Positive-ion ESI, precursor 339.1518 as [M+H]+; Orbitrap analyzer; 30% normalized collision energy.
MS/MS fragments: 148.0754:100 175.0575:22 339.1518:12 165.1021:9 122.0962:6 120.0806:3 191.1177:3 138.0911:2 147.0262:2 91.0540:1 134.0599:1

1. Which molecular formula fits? C20H22N2OS
2. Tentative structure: CC(Cc1csc2ccccc12)NC(=O)c1cccc(N(C)C)c1
3. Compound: N-[1-(1-Benzothiophen-3-yl)propan-2-yl]-3-(dimethylamino)benzamide
